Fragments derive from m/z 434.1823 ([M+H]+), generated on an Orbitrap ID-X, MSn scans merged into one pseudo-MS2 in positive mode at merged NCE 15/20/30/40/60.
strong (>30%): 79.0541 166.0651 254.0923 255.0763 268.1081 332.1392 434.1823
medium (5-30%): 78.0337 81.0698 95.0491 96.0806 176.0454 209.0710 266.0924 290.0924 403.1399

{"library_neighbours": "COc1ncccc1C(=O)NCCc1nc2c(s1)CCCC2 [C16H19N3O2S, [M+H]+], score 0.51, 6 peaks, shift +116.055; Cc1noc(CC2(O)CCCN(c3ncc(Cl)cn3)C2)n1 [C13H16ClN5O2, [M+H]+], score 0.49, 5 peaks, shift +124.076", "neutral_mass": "433.1750", "formula": "C23H23N5O4", "smiles": "Cc1ccc(-c2cc(C(=O)NCC3CCCC34NC(=O)NC4=O)c3c(C)noc3n2)cc1"}
